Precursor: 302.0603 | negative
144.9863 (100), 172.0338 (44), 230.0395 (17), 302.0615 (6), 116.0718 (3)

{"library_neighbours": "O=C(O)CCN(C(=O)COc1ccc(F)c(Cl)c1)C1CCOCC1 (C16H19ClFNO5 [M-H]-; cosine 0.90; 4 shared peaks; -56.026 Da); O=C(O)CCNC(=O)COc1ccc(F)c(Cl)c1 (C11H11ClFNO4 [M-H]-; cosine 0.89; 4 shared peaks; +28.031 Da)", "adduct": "[M-H]-", "neutral_mass": "303.0674", "candidate_formulas": "C13H15ClFNO4 (+0.7 ppm), C11H11F2N3O5 (+3.0 ppm), C13H18ClNO3S (-6.7 ppm); 53 CHNOPSFCl formulas within 10 ppm", "formula": "C13H15ClFNO4", "fragments": "230.0395 C10H10ClFNO2-, 172.0338 C8H8ClFN-, 144.9863 C6H3ClFO-, 116.0718 C5H10NO2-", "smiles": "CCN(CCC(=O)O)C(=O)COc1ccc(F)c(Cl)c1", "name": "3-[2-(3-chloro-4-fluorophenoxy)-N-ethylacetamido]propanoic acid", "instrument": "Bruker timsTOF Pro 2", "collision_energy": "20 eV", "ccs": "167.7"}
